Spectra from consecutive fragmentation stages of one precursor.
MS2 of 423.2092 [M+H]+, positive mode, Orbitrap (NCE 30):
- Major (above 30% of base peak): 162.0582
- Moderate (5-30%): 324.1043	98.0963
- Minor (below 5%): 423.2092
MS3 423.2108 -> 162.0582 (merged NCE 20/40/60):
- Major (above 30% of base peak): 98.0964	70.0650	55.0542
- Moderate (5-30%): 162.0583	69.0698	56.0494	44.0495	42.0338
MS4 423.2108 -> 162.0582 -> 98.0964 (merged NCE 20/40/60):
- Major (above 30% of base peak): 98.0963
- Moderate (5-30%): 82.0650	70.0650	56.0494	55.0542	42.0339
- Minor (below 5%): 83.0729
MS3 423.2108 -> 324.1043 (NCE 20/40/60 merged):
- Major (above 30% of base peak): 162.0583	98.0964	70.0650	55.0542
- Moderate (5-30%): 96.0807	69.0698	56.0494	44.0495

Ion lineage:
C17H35N4O4S2+ -(C11H23N3O2S)-> C6H12NO2S+ -(O2S)-> C6H12N+
C17H35N4O4S2+ -(C6H13N)-> C11H22N3O4S2+
1. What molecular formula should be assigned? C17H34N4O4S2
2. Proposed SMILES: O=S(=O)(N1CCCCCC1)N1CCCN(S(=O)(=O)N2CCCCCC2)CC1
